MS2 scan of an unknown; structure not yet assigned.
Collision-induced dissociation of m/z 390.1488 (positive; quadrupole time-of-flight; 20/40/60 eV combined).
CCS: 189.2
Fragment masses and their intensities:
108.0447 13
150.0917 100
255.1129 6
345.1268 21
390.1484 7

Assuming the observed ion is [M+H]+, M is 390.1488 - 1.0073 = 389.1415 Da.
Searched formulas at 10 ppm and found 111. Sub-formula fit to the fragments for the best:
C12H23N9O2S2 -0.2 ppm, 100%
C17H17F2N7O2 +0.9 ppm, 100%
C19H23N3O4S +1.5 ppm, 100%
C14H18F3N7O3 -2.1 ppm, 100%
Although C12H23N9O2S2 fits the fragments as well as C19H23N3O4S does, the formula is C19H23N3O4S (+1.5 ppm, RDBE 10).
Peak-by-peak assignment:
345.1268 C18H21N2O3S+, loss of formamide (or NH3 + CO) (CH3NO)
255.1129 C15H15N2O2+, loss of C4H9NO2S
150.0917 C9H12NO+, loss of C10H12N2O3S
108.0447 C6H6NO+, loss of C13H18N2O3S
Structure: NC(=O)C1Cc2ccccc2CN1Cc1ccc(S(=O)(=O)N2CCCC2)o1 (C19H23N3O4S).
